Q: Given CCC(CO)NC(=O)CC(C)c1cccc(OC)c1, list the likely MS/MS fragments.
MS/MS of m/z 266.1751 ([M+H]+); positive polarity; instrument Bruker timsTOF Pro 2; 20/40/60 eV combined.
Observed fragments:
```
72.0807 (5) C4H10N+
77.0386 (17) C6H5+
79.0543 (15) C6H7+
90.0915 (41) C4H12NO+
91.0543 (11) C7H7+
103.0544 (18) C8H7+
105.0701 (32) C8H9+
120.0571 (9) C8H8O+
121.0648 (9) C8H9O+
135.0808 (100) C9H11O+
149.0968 (4) C10H13O+
177.0916 (6) C11H13O2+
266.1755 (6) C15H24NO3+
```
